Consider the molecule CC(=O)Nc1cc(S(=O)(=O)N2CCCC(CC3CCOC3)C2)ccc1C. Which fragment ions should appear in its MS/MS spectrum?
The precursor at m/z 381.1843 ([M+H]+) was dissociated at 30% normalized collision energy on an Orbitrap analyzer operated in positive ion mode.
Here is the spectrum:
**>30%** 125.1196 [C8H15N+], 168.1383 [C10H18NO+], 169.1461 [C10H19NO+]
**5-30%** 84.0804 [C5H10N+], 96.0805 [C6H10N+], 97.0883 [C6H11N+], 110.0962 [C7H12N+], 124.1120 [C8H14N+], 138.1276 [C9H16N+], 150.1276 [C10H16N+], 152.1432 [C10H18N+], 163.0553, 166.0861, 170.1538 [C10H20NO+], 230.0484, 339.1747 [C17H27N2O3S+]
